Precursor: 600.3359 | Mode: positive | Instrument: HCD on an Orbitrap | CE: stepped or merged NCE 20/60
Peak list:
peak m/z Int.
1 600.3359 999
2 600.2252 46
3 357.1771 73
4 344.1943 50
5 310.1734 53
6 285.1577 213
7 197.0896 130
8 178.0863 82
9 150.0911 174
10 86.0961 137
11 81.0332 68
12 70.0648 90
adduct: [M+Na]+
formula: C29H47N5O7
precursor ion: C29H47N5NaO7+
fragments: 86.0961 C5H12N+; 70.0648 C4H8N+
rdbe: 9
class: Organic acids and derivatives > Peptidomimetics > Depsipeptides
groups: lactone, lactam, pyrrolidine
smiles: C=CCC1OC(=O)CCNC(=O)C(C)N(C)C(=O)C(C(C)C)N(C)C(=O)C(C(C)CC)NC(=O)C2CCCN2C1=O
name: Destruxin A
main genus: Metarhizium
